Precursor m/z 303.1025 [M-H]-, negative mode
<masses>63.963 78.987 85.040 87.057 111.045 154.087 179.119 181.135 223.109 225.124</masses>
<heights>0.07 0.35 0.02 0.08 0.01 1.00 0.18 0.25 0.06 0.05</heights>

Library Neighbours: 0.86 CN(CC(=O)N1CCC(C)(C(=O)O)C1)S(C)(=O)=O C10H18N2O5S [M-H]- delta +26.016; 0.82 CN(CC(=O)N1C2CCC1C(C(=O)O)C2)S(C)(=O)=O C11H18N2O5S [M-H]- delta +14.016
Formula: C12H20N2O5S
Fragments: 181.135 C10H17N2O-, 154.087 C8H12NO2-, 78.987 CH3O2S-
Smiles: O=S(C)(=O)N(C)CC(=O)N1CC2CCCC2(C(=O)O)C1
Instrument: Bruker timsTOF Pro 2
Collision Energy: 40 eV
Ccs: 169.6
